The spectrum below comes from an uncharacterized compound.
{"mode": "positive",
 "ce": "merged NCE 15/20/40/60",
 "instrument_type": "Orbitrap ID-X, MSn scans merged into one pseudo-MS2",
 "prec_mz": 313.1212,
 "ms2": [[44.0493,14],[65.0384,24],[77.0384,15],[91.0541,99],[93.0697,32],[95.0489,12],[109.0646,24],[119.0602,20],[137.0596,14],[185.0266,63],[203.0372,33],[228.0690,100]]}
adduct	[M+H]+
formula	C14H20N2O4S
smiles	COc1ccc(C)cc1S(=O)(=O)N(C)CC(=O)NC1CC1
name	N-cyclopropyl-2-[[(2-methoxy-5-methylphenyl)sulfonyl](methyl)amino]acetamide
